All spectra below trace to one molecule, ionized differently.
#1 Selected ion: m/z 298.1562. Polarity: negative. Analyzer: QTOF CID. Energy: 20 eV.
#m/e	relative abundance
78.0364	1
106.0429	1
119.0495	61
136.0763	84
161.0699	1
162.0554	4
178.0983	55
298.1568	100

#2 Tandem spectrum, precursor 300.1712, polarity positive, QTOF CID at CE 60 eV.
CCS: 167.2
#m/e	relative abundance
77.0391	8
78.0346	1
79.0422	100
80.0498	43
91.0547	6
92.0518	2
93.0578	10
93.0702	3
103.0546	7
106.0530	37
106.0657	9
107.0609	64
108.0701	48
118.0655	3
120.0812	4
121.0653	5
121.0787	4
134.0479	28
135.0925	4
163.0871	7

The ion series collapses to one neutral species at 299.1635 from 298.1562 as [M-H]-; 299.1639 from 300.1712 as [M+H]+.
- Which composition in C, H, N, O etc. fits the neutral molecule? C17H21N3O2
- Top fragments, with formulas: from the [M-H]- precursor, 178.0983 C9H12N3O-; 162.0554 C9H8NO2-; 136.0763 C8H10NO-; 119.0495 C8H7O-
- Candidate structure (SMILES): CCC(NC(=O)NCCc1ccc(O)cc1)c1ccncc1
